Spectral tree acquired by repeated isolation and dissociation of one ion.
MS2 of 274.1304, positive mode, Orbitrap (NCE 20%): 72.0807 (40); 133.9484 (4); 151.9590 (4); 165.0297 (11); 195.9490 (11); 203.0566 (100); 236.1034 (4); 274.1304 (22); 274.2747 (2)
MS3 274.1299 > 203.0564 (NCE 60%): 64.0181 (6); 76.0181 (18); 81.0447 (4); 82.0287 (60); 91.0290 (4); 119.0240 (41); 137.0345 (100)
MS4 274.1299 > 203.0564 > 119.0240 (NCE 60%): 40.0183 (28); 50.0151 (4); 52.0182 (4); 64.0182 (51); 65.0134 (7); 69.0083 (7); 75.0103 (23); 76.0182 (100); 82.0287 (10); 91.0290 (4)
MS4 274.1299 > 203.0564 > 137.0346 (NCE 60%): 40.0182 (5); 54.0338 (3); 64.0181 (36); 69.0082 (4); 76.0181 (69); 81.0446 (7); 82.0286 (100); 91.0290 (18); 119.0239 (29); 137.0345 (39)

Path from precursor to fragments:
C13H16N5O2+ -(C4H9N)-> C9H7N4O2+ -(C3H4N2O)-> C6H3N2O+
Question: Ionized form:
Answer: [M+H]+
Question: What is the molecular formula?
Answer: C13H15N5O2
Question: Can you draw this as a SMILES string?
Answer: C1CCCN1C(=O)Nc1ccc(-c2nc(C)no2)nc1
